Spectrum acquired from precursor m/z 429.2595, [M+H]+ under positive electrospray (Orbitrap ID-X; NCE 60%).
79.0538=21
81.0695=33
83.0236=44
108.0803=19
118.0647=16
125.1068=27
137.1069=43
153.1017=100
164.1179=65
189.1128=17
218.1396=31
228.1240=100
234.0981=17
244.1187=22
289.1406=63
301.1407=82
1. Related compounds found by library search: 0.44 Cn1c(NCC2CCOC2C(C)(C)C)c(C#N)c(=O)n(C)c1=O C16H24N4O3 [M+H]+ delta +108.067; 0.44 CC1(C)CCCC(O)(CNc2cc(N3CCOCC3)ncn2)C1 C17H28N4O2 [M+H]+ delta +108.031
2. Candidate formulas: C21H36N2O7 (-0.1 ppm), C30H33FO (+1.6 ppm), C20H34F2N6S (-2.7 ppm), C22H32N6O3 (-3.2 ppm); 43 CHNOPSFCl formulas within 5 ppm
3. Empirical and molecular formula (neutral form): C22H32N6O3
4. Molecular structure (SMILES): CCc1cc(CC)n(-c2nc3c(c(=O)n(CC(=O)C(C)(C)C)c(=O)n3C)n2C(C)C)n1
